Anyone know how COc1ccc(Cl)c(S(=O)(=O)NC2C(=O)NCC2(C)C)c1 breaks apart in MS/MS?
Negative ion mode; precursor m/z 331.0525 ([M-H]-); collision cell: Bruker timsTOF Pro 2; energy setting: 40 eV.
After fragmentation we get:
strong, >30%: [204.974 [C7H6ClO3S-],127.088 [C6H11N2O-],141.012 [C7H6ClO-]]
medium, 5-30%: [98.931,331.054 [C13H16ClN2O4S-],219.984 [C7H7ClNO3S-],190.957 [C6H4ClO3S-],125.988]
CCS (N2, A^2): 170.8
